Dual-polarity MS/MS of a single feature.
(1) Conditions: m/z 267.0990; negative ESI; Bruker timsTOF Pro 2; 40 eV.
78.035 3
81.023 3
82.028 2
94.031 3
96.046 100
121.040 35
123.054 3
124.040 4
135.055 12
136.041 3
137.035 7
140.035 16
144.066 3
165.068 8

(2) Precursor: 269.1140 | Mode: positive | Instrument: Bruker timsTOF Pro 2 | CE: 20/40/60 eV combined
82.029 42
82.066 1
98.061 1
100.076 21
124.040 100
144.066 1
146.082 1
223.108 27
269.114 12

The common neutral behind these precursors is 268.1063 from 267.0990 as [M-H]-; 268.1067 from 269.1140 as [M+H]+.
Q: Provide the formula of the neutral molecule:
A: C12H16N2O5
Q: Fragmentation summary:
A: from the [M-H]- precursor, 165.068 C8H9N2O2-, 140.035 C6H6NO3-, 135.055 C7H7N2O-, 121.040 C6H5N2O-, 96.046 C5H6NO-
Q: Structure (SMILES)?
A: Cc1noc(C)c1C(=O)N1CCOC(C)(C(=O)O)C1
Q: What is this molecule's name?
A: 4-(3,5-dimethyl-1,2-oxazole-4-carbonyl)-2-methylmorpholine-2-carboxylic acid
